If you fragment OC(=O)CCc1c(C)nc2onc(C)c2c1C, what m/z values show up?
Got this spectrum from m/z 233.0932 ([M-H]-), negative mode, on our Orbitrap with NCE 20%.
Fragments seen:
>30% | 233.0925 / 215.0820 / 189.1028
5-30% | 174.0794 / 173.0716 / 160.0637 / 41.9983
<5% | 200.0578 / 161.0716 / 148.0766
